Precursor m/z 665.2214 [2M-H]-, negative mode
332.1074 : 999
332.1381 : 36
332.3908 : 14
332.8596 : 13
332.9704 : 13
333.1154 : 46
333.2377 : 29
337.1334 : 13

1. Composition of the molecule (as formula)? C16H19N3O3S
2. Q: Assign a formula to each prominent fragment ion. 332.1074 C16H18N3O3S-
3. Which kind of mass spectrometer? Bruker timsTOF Pro 2
4. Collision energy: 20 eV
5. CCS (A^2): 248.8
